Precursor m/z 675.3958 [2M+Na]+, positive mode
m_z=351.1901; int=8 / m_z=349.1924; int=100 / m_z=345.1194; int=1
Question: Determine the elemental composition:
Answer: C17H30N2O2S
Question: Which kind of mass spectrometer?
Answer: Bruker timsTOF Pro 2
Question: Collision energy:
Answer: 60 eV
Question: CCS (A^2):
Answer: 264.9
